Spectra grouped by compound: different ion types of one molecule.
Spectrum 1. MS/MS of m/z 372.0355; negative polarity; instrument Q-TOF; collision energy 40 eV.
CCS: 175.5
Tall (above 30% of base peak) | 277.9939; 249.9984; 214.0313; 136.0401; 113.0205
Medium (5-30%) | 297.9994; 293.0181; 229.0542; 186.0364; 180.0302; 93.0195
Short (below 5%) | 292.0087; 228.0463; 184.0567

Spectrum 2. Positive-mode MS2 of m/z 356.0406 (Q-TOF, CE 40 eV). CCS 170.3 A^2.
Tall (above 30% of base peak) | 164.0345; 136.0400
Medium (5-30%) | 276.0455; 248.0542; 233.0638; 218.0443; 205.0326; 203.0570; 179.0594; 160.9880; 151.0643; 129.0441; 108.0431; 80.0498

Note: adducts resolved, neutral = 373.0428 from 372.0355 as [M-H]-; 373.0439 from 356.0406 as [M+H-H2O]+.
What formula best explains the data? C15H13F2NO6S. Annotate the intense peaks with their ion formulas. from the [M-H]- precursor, 297.9994 C12H6F2NO4S-, 292.0087 C13H7FNO4S-, 180.0302 C8H6NO4-, 136.0401 C7H6NO2-, 113.0205 C6H3F2-. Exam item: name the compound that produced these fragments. 3-(2,6-difluorobenzenesulfonamido)-4,5-dimethoxybenzoic acid. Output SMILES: c1(C(=O)O)cc(NS(=O)(=O)c2c(F)cccc2F)c(OC)c(OC)c1.
